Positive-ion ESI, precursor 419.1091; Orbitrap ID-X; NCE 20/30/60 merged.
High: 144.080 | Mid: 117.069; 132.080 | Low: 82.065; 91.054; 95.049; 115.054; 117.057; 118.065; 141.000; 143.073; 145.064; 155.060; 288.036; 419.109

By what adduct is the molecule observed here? [M+H]+. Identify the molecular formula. C20H22N2O4S2. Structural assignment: O=S1(=O)CC(NCCc2c[nH]c3ccccc23)C(S(=O)(=O)c2ccccc2)C1.
